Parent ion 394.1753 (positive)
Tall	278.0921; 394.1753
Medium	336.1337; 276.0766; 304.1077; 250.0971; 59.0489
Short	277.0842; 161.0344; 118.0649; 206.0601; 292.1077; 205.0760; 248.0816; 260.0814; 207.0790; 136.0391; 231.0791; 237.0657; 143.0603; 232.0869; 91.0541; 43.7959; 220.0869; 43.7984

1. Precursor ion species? [M+H]+
2. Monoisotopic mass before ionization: 393.1689
3. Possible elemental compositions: C12H21F2N9O4 (-1.1 ppm), C17H32ClN3OS2 (+1.2 ppm), C22H23N3O4 (-2.1 ppm), C18H19N9O2 (+4.7 ppm); 44 CHNOPSFCl formulas within 5 ppm
4. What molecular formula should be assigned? C22H23N3O4
5. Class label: Benzodiazines
6. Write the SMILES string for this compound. C#Cc1cccc(Nc2ncnc3cc(OCCOC)c(OCCOC)cc23)c1
7. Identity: Erlotinib
8. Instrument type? Orbitrap ID-X
9. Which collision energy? stepped or merged NCE 20/45/60
